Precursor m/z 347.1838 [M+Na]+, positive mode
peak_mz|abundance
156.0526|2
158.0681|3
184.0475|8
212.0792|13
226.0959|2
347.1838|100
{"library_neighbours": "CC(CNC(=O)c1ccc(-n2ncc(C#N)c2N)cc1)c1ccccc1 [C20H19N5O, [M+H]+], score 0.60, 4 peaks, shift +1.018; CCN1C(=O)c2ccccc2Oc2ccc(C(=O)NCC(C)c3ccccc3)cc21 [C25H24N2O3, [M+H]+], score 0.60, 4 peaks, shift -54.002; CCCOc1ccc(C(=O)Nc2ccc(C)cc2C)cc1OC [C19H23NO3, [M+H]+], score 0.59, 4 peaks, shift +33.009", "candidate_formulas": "C11H28N6O3S (+0.7 ppm), C15H29FO6 (-0.7 ppm), C19H24N4O (-1.3 ppm), C16H25FN4O2 (-4.9 ppm); 12 CHNOPSFCl formulas within 5 ppm", "formula": "C19H24N4O", "precursor_ion": "C19H24N4NaO+", "smiles": "CCC(Nc1ccc(C)cc1C)C(=O)NN=Cc1cccc(C)n1", "instrument": "Orbitrap ID-X, MSn scans merged into one pseudo-MS2", "collision_energy": "merged NCE 20/40/45/60"}
